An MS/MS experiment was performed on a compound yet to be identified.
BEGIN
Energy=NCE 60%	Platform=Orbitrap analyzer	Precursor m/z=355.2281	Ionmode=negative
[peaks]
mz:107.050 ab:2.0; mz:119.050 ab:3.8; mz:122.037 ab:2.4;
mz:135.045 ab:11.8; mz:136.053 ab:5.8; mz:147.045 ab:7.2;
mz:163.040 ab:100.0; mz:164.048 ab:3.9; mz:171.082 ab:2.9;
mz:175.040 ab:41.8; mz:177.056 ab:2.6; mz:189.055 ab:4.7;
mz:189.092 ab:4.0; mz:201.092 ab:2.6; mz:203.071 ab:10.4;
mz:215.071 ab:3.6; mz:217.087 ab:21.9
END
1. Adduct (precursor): [M-H]-
2. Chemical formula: C23H32O3
3. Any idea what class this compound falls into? Prenol lipids / Sesquiterpenoids
4. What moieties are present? aldehyde; phenol; benzene ring; prenyl
5. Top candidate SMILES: CC(C)=CCCC(C)=CCCC(C)=CCc1c(O)cc(C)c(C=O)c1O
6. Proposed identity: Ilicicolin B
7. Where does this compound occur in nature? Neonectria coccinea, Nectria selenosporii and others
